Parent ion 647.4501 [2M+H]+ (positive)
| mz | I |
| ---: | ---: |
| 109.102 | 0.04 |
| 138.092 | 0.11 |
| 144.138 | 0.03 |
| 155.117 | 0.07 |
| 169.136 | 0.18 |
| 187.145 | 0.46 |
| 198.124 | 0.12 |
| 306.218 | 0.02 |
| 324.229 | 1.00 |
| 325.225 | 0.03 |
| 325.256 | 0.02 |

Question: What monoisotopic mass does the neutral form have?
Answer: 323.2209
Question: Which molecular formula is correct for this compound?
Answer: C17H29N3O3
Question: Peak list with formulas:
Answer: 324.229 C17H30N3O3+, 198.124 C9H16N3O2+, 187.145 C9H19N2O2+
Question: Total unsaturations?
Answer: 5
Question: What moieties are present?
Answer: lactam; urea
Question: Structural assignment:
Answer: CC1(C)CC(NC(=O)NC23CCCCC2NC(=O)C3)C(C)(C)O1
Question: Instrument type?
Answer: Bruker timsTOF Pro 2
Question: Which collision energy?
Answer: 40 eV
Question: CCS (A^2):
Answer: 256.6
